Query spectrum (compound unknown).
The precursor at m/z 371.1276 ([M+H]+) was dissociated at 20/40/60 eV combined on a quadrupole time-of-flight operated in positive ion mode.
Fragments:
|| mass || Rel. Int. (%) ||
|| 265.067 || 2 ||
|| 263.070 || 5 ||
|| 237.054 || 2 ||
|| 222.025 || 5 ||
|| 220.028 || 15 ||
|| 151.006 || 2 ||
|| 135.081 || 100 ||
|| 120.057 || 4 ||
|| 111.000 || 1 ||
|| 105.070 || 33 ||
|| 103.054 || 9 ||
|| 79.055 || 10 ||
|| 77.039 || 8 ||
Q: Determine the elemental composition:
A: C19H19ClN4O2
Q: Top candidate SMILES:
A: c1cc(Cl)cc(-n2nc(C)c(C(=O)NC(C)c3ccccc3OC)n2)c1
